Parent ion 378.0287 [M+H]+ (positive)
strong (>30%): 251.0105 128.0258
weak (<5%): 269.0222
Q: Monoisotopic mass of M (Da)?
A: 377.0220
Q: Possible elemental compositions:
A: C11H14F3NO6S2 (-0.1 ppm), C17H13ClNO5P (-1.5 ppm), C10H4F5N9S (-4.3 ppm); 78 CHNOPSFCl formulas within 5 ppm
Q: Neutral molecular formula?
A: C17H13ClNO5P
Q: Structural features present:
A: amide, phosphate, benzene ring, aryl chloride
Q: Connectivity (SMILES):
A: O=C(Nc1ccc(Cl)cc1)c1cc2ccccc2cc1OP(=O)(O)O
Q: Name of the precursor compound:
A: Naphthol AS-E phosphate
Q: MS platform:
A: Orbitrap ID-X
Q: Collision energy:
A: NCE 20
